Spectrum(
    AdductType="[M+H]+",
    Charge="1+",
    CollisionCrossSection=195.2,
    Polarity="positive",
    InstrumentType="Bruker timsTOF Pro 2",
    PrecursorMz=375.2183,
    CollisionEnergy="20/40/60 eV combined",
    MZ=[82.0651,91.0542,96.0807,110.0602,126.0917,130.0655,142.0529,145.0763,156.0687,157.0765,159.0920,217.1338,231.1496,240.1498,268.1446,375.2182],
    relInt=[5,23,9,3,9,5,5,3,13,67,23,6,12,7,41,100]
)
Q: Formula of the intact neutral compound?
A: C23H26N4O
Q: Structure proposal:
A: Cc1nc2ccccc2nc1CN1CCC(C(=O)NCc2ccccc2)CC1
